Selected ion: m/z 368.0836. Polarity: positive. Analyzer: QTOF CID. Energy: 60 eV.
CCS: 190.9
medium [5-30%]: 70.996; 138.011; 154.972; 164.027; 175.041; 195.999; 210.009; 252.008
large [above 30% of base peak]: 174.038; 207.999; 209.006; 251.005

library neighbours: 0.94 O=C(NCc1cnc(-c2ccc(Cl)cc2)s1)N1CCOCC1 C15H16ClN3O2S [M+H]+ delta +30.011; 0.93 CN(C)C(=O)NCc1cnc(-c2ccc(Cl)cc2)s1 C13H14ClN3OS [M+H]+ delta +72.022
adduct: [M+H]+
candidate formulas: C16H18ClN3O3S (+1.6 ppm), C12H22N3O4PS2 (-7.1 ppm), C13H19Cl2F4NO2 (+9.3 ppm); 138 CHNOPSFCl formulas within 10 ppm
formula: C16H18ClN3O3S
groups: alcohol; urea; benzene ring; pyrrolidine; thiazole; aryl chloride
smiles: O=C(NCc1cnc(-c2ccc(Cl)cc2)s1)N1CC(O)CC1CO
